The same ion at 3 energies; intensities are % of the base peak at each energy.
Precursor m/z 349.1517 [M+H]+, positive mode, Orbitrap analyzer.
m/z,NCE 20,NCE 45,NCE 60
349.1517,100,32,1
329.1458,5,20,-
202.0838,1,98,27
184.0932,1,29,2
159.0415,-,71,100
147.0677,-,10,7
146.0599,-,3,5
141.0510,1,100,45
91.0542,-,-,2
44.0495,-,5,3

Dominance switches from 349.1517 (C19H20F3N2O+) to 159.0415 (C8H6F3+) across the collision energy range.
Q: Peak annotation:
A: 329.1458 C19H19F2N2O+, 202.0838 C10H11F3N+, 184.0932 C10H12F2N+, 159.0415 C8H6F3+, 141.0510 C8H7F2+
Q: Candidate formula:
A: C19H19F3N2O
Q: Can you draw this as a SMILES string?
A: O=c1cccc2n1CC1CC2CN(Cc2cccc(C(F)(F)F)c2)C1
